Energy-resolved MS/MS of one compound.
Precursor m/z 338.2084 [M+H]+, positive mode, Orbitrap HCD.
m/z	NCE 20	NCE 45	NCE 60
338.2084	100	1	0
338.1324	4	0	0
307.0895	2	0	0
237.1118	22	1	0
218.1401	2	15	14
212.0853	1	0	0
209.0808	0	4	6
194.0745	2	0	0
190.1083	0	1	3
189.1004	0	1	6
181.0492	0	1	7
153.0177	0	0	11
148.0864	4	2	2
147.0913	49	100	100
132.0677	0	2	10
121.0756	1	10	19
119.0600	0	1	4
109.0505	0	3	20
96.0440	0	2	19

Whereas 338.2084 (C18H24N7+) is the most intense fragment under gentle conditions, 147.0913 (C9H11N2+) prevails under harsh ones.
FORMULA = C18H23N7
NAME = 1-{5-METHYL-6-PROPYL-[1,2,4]TRIAZOLO[1,5-A]PYRIMIDIN-7-YL}-4-(PYRIDIN-2-YL)PIPERAZINE
SMILES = c1(C)nc2ncnn2c(N2CCN(c3ccccn3)CC2)c1CCC
